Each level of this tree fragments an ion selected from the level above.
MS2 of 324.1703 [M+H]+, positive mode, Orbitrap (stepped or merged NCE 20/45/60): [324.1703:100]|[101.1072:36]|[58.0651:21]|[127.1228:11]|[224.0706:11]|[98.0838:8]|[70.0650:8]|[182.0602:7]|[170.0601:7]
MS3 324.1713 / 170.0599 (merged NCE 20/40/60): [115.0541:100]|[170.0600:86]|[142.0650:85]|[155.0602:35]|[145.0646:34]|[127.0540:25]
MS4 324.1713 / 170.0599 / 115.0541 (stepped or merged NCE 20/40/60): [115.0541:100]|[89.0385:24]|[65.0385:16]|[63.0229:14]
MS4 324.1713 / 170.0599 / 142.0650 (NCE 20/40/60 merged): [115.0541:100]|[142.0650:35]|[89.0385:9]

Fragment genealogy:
C19H22N3O2+, minus C8H14N2O gives C11H8NO+, minus C2HNO gives C9H7+
C19H22N3O2+, minus C8H14N2O gives C11H8NO+, minus CO gives C10H8N+
formula: C19H21N3O2
smiles: CN1CCN(C2CC(=O)N(c3cccc4ccccc34)C2=O)CC1
